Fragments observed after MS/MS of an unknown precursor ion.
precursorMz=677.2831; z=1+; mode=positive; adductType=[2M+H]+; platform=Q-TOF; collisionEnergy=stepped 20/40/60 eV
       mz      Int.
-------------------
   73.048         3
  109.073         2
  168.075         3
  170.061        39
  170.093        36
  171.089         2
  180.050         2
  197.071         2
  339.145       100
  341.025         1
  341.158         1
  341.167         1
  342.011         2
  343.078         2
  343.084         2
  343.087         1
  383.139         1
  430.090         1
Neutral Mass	338.1379
Precursor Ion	C36H37N8O6+
Fragments	339.145 C18H19N4O3+; 170.093 C7H12N3O2+; 170.061 C11H8NO+; 168.075 C7H10N3O2+
Formula	C18H18N4O3
Rdbe	12
Groups	amide, nitrile, benzene ring, piperidine
Smiles	c1(C2CC2C(=O)N2CCC(c3n[nH]c(=O)o3)CC2)cccc(C#N)c1
